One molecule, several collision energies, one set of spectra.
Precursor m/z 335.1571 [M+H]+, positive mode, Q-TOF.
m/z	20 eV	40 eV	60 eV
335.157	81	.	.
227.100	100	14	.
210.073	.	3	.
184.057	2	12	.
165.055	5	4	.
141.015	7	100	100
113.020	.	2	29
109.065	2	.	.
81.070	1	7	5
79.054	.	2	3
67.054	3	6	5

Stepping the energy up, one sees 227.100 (C11H13F2N2O+) lose its lead to 141.015 (C7H3F2O+).
What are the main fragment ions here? 227.100 C11H13F2N2O+, 184.057 C9H8F2NO+, 141.015 C7H3F2O+, 113.020 C6H3F2+. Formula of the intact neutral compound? C18H20F2N2O2. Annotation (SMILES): c1cc(C(=O)N2CCN(C(=O)CC3C=CCC3)CC2)c(F)cc1F.
